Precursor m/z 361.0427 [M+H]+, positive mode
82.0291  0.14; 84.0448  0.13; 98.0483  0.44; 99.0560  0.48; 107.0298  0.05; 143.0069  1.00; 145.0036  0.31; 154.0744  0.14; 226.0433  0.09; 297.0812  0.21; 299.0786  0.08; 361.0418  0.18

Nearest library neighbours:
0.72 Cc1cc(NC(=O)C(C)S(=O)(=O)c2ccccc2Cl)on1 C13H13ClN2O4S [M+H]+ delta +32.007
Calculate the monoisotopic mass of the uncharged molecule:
360.0347
Elemental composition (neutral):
C14H14ClFN2O4S
Give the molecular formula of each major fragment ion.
99.0560 C4H7N2O+; 98.0483 C4H6N2O+; 82.0291 C4H4NO+
Degrees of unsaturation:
8
Candidate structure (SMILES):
Cc1cc(NC(=O)C(C)S(=O)(=O)Cc2c(F)cccc2Cl)on1
Chemical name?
2-[(2-chloro-6-fluorophenyl)methanesulfonyl]-N-(3-methyl-1,2-oxazol-5-yl)propanamide
Instrument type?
Bruker timsTOF Pro 2
CE:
stepped 20/40/60 eV
Collision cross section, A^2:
178.3
